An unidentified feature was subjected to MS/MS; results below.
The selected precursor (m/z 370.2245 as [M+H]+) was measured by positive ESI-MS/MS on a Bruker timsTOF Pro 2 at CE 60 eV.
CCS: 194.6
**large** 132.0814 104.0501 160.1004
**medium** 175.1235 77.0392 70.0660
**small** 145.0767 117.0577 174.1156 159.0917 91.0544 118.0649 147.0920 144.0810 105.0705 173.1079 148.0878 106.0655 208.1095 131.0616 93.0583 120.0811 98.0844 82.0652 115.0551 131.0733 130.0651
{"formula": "C20H27N5O2", "smiles": "COC(=O)C1CCc2nnc(CCN3CCN(c4ccccc4)CC3)n2C1", "name": "methyl 3-[2-(4-phenylpiperazin-1-yl)ethyl]-5H,6H,7H,8H-[1,2,4]triazolo[4,3-a]pyridine-6-carboxylate"}
